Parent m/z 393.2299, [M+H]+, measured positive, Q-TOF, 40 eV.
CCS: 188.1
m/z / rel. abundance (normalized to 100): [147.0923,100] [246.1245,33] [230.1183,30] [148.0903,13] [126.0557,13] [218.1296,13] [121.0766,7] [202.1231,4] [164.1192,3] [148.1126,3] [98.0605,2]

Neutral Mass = 392.2212
Precursor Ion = C23H29N4O2+
Formula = C23H28N4O2
Groups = amide; aniline nitrogen; benzene ring; pyridine; piperazine
Smiles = c1ccc(N2CCN(C(=O)CCC(=O)N3CCCc4ccc(C)cc43)CC2)nc1
